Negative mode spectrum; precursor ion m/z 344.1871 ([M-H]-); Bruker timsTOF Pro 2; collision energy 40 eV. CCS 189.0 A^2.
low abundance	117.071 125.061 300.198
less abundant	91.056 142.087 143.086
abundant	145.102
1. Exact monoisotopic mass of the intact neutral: 345.1940
2. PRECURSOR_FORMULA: C20H26NO4-
3. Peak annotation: 145.102 C11H13-; 143.086 C11H11-; 142.087 C7H12NO2-; 125.061 C7H9O2-; 117.071 C9H9-; 91.056 C7H7-
4. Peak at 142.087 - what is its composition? C7H12NO2-
5. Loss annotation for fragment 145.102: C9H13NO4
6. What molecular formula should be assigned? C20H27NO4
7. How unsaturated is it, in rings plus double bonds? 8
8. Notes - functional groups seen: carboxylic acid; amide; benzene ring; piperidine
9. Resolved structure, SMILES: O=C(O)c1ccccc1CC1CCN(C(=O)CCC2CCOC2)CC1
